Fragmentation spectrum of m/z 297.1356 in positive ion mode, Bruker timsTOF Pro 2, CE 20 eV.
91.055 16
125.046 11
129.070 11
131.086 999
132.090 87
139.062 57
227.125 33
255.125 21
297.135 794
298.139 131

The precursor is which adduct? [M+H]+
Candidate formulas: C13H17FN4O3 (-0.5 ppm), C16H16N4O2 (+3.4 ppm), C8H21ClN8S (-5.1 ppm), C13H20ClF3N2 (+5.4 ppm); 29 CHNOPSFCl formulas within 10 ppm
Based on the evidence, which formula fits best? C16H16N4O2
Which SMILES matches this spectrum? Cc1nc(Cc2noc(C3CCCc4ccccc43)n2)no1
